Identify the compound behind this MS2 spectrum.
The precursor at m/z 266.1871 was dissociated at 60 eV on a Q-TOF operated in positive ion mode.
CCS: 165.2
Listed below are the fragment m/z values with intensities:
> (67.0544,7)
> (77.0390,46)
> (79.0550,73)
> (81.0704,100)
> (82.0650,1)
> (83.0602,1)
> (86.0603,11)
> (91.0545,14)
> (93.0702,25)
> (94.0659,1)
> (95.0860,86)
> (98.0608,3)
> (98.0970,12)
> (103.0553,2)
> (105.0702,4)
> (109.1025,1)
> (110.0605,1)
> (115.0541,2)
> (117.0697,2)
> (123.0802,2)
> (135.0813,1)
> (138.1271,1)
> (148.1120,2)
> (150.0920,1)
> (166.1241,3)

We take [M+H]+, so the intact neutral weighs 266.1871 - 1.0073 = 265.1798 Da.
Note: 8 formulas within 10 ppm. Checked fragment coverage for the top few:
C7H23N9S +0.4 ppm, 55%
C14H23N3O2 +3.0 ppm, 99%
C7H20FN9O +8.8 ppm, 60%
Second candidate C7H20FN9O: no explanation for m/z 109.1025. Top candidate C14H23N3O2: C8H13+.
Most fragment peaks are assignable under C14H23N3O2, so it is kept (+3.0 ppm, RDBE 5).
Main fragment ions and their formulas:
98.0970 C6H12N+, loss of C8H12N2O2
95.0860 C7H11+, loss of C7H13N3O2
93.0702 C7H9+, loss of C7H15N3O2
91.0545 C7H7+, loss of C7H17N3O2
86.0603 C4H8NO+, loss of C10H16N2O
81.0704 C6H9+, loss of C8H15N3O2
79.0550 C6H7+, loss of C8H17N3O2
77.0390 C6H5+, loss of C8H19N3O2
67.0544 C5H7+, loss of C9H17N3O2
ID: Cc1noc(C)c1N(C)C(=O)CC1CCCCC1N  FORMULA: C14H23N3O2
